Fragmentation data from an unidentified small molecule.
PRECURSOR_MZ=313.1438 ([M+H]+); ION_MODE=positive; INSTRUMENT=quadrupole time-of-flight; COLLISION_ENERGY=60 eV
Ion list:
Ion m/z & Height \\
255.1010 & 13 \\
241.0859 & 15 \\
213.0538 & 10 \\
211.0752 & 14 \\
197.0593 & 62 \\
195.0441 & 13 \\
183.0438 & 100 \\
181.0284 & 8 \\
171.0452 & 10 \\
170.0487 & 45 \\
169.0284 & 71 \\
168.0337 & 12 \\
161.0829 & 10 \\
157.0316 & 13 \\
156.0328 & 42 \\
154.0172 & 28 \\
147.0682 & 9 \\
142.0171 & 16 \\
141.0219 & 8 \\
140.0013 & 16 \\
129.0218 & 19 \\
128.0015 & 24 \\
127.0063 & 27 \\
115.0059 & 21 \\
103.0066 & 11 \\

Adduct [M+H]+ -> M = 313.1438 - 1.0073 = 312.1365 Da
Accurate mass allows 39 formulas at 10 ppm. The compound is C14H21ClN4O2 (+3.9 ppm, 6 rings plus double bonds).
Formulas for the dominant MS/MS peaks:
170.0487 C7H9ClN3+, loss of C7H13NO2
156.0328 C6H7ClN3+, loss of C8H15NO2
154.0172 C6H5ClN3+, loss of C8H17NO2
128.0015 C4H3ClN3+, loss of C10H19NO2
115.0059 C4H4ClN2+, loss of C10H18N2O2
Product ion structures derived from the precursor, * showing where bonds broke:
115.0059 *c1ncc(Cl)c(*)n1
Our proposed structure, Clc1cnc(N2CCCOCC2)nc1N1CCCOCC1, matches the formula C14H21ClN4O2.
